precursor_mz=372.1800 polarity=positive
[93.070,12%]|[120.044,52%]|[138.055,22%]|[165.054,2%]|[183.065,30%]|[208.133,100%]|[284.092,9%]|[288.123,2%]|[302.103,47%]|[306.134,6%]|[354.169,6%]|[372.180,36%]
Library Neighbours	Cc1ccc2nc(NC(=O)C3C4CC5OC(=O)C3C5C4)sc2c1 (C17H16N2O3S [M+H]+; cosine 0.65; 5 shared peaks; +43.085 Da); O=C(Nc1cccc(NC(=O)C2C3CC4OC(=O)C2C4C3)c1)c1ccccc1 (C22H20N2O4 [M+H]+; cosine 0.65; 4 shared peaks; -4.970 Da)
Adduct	[M+H]+
Neutral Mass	371.1733
Candidate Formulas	C13H29N3O7S (+0.3 ppm), C21H25NO5 (-1.5 ppm), C14H31ClN3O4P (-3.6 ppm); 29 CHNOPSFCl formulas within 5 ppm
Formula	C21H25NO5
Smiles	CCCCCOC(=O)c1ccc(NC(=O)C2C3CC4OC(=O)C2C4C3)cc1
Instrument	Orbitrap ID-X
Collision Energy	NCE 15
